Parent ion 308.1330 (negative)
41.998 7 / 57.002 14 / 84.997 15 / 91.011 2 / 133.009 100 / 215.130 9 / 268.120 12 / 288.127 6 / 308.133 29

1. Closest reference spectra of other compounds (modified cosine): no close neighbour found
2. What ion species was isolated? [M-H]-
3. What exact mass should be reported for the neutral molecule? 309.1401
4. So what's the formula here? C14H17F2N5O
5. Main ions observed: 288.127 C14H15FN5O-; 268.120 C14H14N5O-; 84.997 C3FNO-
6. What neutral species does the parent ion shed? FH (hydrogen fluoride) to 288.127
7. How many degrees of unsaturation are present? 8
8. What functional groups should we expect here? pyridine; pyrrolidine
9. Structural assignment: Cc1cc(CNc2nnc(C(F)F)o2)cc(N2CCCC2)n1
10. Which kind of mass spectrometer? Orbitrap ID-X, MSn scans merged into one pseudo-MS2
11. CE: NCE 20/30/40/60 merged
